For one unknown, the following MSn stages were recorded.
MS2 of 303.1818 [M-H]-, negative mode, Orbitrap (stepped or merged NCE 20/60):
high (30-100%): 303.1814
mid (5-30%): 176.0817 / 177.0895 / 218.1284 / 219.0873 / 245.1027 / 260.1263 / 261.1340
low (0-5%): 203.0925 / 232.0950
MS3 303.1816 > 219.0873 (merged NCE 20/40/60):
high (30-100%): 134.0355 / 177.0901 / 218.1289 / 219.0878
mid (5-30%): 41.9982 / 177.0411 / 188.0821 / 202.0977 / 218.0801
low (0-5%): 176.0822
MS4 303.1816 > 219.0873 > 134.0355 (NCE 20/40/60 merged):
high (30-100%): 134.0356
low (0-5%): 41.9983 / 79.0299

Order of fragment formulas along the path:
C16H23N4O2- -(C6H12)-> C10H11N4O2-
MolecularFormula: C16H24N4O2. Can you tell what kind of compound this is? Imidazopyrimidines / Purines and purine derivatives. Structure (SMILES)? CCCn1c(=O)c2[nH]c(C3CCCC3)nc2n(CCC)c1=O.
